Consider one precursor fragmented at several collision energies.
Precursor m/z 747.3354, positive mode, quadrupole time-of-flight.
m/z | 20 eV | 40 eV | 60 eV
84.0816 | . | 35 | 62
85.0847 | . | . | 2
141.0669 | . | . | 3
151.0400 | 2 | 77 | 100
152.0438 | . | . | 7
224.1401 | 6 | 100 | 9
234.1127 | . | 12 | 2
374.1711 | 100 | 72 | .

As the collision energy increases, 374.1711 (C19H24N3O5+) gives way to 151.0400 (C8H7O3+) as the dominant ion.
What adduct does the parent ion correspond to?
[2M+H]+
Which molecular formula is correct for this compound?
C19H23N3O5
Library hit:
5-methoxy-2-(2-{5-[(2R)-oxolan-2-yl]-1,3,4-oxadiazol-2-yl}piperidine-1-carbonyl)phenol
Connectivity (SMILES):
C1(c2nnc(C3CCCCN3C(=O)c3ccc(OC)cc3O)o2)CCCO1
